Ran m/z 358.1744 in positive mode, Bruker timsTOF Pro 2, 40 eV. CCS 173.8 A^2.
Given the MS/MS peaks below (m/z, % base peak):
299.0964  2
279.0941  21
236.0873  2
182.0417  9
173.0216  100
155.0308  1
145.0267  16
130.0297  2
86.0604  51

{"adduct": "[M+H]+", "formula": "C17H22F3N3O2", "rdbe": "7", "groups": "amide, urea, benzene ring, piperidine, trifluoromethyl", "smiles": "CCN(C)C(=O)NC1CCN(C(=O)c2ccccc2C(F)(F)F)CC1"}
